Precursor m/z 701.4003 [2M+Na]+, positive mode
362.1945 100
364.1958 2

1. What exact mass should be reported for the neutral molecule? 339.2059
2. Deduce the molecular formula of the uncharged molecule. C19H25N5O
3. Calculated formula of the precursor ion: C38H50N10NaO2+
4. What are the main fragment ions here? 362.1945 C19H25N5NaO+
5. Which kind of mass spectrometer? Bruker timsTOF Pro 2
6. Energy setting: 40 eV
7. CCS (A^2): 262.4
